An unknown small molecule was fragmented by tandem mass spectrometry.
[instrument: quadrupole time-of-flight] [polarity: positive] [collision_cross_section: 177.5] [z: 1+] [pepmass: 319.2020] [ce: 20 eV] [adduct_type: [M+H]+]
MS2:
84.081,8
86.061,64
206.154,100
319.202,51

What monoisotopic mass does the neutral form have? 318.1943
Identify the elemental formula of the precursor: C18H27N2O3+
Formula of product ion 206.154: C13H20NO+
Neutral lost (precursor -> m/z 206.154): C5H7NO2
Assigned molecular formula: C18H26N2O3
What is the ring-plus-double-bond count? 7
Substructure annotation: amide; secondary amine; benzene ring; piperidine; morpholine
Suggested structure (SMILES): C1(Oc2cc(C)ccc2C)CCN(C(=O)C2COCCN2)CC1
